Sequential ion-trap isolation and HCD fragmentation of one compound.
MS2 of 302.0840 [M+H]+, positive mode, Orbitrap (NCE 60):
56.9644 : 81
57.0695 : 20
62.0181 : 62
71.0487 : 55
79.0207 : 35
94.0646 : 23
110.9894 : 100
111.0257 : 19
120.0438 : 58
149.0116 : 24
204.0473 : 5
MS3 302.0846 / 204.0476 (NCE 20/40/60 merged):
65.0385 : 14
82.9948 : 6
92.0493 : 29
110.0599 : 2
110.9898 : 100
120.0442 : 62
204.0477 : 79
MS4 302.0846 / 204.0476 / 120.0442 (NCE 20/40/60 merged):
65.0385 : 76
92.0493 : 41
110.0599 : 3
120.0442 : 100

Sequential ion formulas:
C16H16NO3S+, minus C5H6O2 gives C11H10NOS+, minus C4H4S gives C7H6NO+
formula	C16H15NO3S
smiles	O=C(c1ccc(NC(=O)C2CCCO2)cc1)c1cccs1
